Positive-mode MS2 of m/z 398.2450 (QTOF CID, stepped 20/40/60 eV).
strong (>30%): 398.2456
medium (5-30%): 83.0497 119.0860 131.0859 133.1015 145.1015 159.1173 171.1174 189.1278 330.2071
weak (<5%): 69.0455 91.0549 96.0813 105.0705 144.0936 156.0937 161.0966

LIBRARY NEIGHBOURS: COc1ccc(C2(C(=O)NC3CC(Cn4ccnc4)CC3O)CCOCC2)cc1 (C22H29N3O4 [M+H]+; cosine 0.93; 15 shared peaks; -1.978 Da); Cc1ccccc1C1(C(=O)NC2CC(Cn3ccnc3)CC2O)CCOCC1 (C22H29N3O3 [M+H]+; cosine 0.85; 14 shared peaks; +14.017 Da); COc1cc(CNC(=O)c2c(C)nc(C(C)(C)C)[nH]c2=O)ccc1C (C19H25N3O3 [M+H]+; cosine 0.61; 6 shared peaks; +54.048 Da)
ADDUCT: [M+H]+
CANDIDATE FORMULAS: C23H31N3O3 (+3.0 ppm), C21H33F2N3S (+3.5 ppm), C16H36FN5OS2 (+8.0 ppm); 47 CHNOPSFCl formulas within 10 ppm
FORMULA: C23H31N3O3
GROUPS: amide; alcohol; benzene ring; imidazole
SMILES: Cc1ccc(C2(C(=O)NC3CC(Cn4ccnc4)CC3O)CCOCC2)cc1C
